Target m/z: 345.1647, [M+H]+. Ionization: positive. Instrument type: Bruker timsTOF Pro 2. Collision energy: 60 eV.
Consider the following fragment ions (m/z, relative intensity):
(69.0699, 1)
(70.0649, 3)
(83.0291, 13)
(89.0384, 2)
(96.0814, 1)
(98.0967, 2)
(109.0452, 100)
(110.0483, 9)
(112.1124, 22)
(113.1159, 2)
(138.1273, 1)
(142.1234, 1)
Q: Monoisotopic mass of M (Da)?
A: 344.1570
Q: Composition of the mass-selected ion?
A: C16H26FN2O3S+
Q: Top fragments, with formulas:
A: 112.1124 C7H14N+, 109.0452 C7H6F+, 70.0649 C4H8N+
Q: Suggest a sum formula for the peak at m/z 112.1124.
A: C7H14N+
Q: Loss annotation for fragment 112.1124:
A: C9H12FNO3S
Q: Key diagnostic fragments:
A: 109.0452 = fluorobenzyl
Q: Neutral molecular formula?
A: C16H25FN2O3S
Q: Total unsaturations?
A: 5
Q: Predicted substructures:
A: alcohol; tertiary amine; sulfonamide; benzene ring; piperidine; aryl fluoride
Q: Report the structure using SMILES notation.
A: CC1CCN(CC(O)CNS(=O)(=O)Cc2ccccc2F)CC1
Q: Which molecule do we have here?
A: 1-(2-fluorophenyl)-N-[2-hydroxy-3-(4-methylpiperidin-1-yl)propyl]methanesulfonamide
